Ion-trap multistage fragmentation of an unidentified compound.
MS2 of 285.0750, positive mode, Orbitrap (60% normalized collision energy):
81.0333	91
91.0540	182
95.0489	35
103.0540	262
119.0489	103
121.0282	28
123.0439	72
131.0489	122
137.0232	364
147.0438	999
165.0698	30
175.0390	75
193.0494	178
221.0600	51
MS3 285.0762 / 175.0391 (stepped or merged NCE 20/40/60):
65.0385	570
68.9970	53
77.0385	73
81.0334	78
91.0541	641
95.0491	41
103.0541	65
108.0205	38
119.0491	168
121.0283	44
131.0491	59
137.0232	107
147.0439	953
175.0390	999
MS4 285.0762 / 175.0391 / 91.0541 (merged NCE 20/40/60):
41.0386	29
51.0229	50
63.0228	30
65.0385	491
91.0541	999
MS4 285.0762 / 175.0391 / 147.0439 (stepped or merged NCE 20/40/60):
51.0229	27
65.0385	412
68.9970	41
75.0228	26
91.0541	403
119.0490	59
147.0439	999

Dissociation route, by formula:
C16H13O5+, minus C6H6O2 gives C10H7O3+, minus C3O3 gives C7H7+
C16H13O5+, minus C6H6O2 gives C10H7O3+, minus CO gives C9H7O2+
Ionized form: [M+H]+
Which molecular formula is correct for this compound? C16H12O5
Pathway/superclass/class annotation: Shikimates and Phenylpropanoids; Flavonoids
Canonical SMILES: O=C1C(=Cc2ccc(O)c(O)c2)COc2cc(O)ccc21
Name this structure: Sappanone a
Name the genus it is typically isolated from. Biancaea
